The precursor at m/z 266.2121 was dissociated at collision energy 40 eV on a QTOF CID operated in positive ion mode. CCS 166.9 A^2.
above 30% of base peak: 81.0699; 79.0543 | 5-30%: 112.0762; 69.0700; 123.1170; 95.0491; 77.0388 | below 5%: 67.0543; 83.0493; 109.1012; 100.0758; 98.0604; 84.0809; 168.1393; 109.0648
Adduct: [M+H]+
Formula: C16H27NO2
Precursor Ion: C16H28NO2+
Groups: amide; alcohol
Smiles: CC(C)=CC1C(C(=O)NC2CCC(O)CC2)C1(C)C
